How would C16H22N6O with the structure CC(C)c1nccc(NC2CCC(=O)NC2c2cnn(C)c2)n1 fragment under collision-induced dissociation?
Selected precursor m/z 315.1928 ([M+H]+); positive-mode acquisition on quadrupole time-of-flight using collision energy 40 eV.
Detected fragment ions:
{95.061, 24} <C5H7N2+>, {123.080, 15}, {124.088, 22} <C6H10N3+>, {133.077, 11} <C8H9N2+>, {136.087, 12} <C7H10N3+>, {138.103, 100} <C7H12N3+>, {148.087, 11} <C8H10N3+>, {150.103, 13} <C8H12N3+>, {161.072, 14} <C9H9N2O+>, {178.098, 27} <C9H12N3O+>, {201.114, 8} <C11H13N4+>, {217.145, 26} <C12H17N4+>, {229.109, 10}, {256.156, 31} <C14H18N5+>, {270.172, 36} <C15H20N5+>, {298.166, 21} <C16H20N5O+>
CCS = 181.2
